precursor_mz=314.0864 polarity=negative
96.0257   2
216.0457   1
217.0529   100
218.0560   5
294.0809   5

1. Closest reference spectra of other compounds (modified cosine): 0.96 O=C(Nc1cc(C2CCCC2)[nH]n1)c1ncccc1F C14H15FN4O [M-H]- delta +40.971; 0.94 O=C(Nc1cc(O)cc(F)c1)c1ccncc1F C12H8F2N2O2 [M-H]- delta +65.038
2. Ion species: [M-H]-
3. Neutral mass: 315.0932
4. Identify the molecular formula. C15H11F2N5O
5. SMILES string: O=C(Nc1nnc(Cc2ccc(F)cc2)[nH]1)c1ccncc1F
6. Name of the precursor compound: 3-fluoro-N-{5-[(4-fluorophenyl)methyl]-4H-1,2,4-triazol-3-yl}pyridine-4-carboxamide
7. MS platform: Bruker timsTOF Pro 2
8. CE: 40 eV
9. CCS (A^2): 174.6
